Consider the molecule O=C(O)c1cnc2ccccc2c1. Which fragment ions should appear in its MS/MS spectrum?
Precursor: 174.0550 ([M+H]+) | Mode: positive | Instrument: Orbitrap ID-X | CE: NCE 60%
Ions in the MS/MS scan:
> pic 77.0387 / 0.21 C6H5+
> pic 95.0494 / 0.30
> pic 103.0546 / 0.47
> pic 119.0496 / 0.11
> pic 128.0500 / 0.80 C9H6N+
> pic 130.0656 / 0.93 C9H8N+
> pic 146.0607 / 1.00 C9H8NO+
